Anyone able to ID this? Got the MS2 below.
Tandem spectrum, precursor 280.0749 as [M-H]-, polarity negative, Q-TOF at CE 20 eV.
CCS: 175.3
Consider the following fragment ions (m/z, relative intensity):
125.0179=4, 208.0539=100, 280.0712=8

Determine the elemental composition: C14H16ClNO3. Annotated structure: Cc1ccc(C(=O)N(CCC(=O)O)C2CC2)c(Cl)c1. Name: 3-[1-(2-chloro-4-methylphenyl)-N-cyclopropylformamido]propanoic acid.
